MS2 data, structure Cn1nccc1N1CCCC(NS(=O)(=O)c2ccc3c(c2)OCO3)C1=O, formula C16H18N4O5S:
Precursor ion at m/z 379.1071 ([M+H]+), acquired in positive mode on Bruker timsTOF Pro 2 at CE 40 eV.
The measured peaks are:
- 150.103 : 1000
- 110.072 : 451
- 121.029 : 327
- 184.991 : 245
- 99.056 : 148
- 379.108 : 148
- 168.996 : 137
- 193.109 : 133
- 137.024 : 132
- 194.117 : 124
- 123.082 : 114
- 165.114 : 98
- 139.111 : 65
- 97.064 : 64
- 124.050 : 44
- 166.086 : 39
- 334.084 : 36
- 98.072 : 35
- 112.100 : 30
- 109.077 : 30
